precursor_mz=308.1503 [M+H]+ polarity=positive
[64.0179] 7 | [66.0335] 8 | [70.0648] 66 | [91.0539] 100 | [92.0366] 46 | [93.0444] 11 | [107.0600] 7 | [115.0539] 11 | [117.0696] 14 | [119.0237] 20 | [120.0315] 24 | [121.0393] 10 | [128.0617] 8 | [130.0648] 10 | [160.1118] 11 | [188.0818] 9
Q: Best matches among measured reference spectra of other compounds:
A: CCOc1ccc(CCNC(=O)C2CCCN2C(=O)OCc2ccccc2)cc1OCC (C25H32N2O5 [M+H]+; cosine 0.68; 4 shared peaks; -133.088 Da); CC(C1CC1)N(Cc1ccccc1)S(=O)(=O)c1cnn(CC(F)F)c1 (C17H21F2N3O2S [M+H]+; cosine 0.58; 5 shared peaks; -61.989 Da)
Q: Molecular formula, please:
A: C17H17N5O
Q: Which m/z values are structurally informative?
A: 91.0539 = benzyl/tropylium, 70.0648 = pyrrolinium (proline/pyrrolidine immonium)
Q: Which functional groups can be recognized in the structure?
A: amide; benzene ring; pyridine; pyrrolidine
Q: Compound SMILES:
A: O=C(c1ccc2nnnn2c1)N1CCCC1Cc1ccccc1
Q: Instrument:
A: Orbitrap ID-X
Q: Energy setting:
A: NCE 60%
